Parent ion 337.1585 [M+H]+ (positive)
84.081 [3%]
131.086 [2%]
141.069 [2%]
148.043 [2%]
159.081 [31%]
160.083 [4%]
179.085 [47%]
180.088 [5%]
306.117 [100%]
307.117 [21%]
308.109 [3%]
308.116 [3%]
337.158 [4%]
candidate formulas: C17H24N2O3S (+1.4 ppm), C15H21FN6S (-6.0 ppm), C15H23F3N2OS (+8.6 ppm); 49 CHNOPSFCl formulas within 10 ppm
formula: C17H24N2O3S
precursor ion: C17H25N2O3S+
fragments: 306.117 C16H20NO3S+, 159.081 C11H11O+
smiles: CNS(=O)(=O)CC1CCCN1C(=O)C1CC1c1ccccc1C
instrument: Bruker timsTOF Pro 2
collision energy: 20 eV
ccs: 179.0
